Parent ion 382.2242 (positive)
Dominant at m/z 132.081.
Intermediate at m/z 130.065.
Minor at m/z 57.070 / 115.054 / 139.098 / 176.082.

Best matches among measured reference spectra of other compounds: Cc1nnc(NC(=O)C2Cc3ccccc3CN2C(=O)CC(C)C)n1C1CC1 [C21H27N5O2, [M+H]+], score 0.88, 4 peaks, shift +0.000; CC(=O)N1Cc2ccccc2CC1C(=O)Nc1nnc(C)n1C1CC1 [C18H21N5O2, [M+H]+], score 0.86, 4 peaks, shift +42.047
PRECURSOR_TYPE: [M+H]+
Write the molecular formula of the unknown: C21H27N5O2
Fragment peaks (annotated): 139.098 C6H11N4+, 132.081 C9H10N+, 130.065 C9H8N+, 57.070 C4H9+
Diagnostic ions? 57.070 = butyl cation
Compound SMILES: Cc1nnc2n1CCN(C(=O)C1Cc3ccccc3CN1C(=O)CC(C)C)C2
Instrument: Orbitrap ID-X
Energy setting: NCE 60%
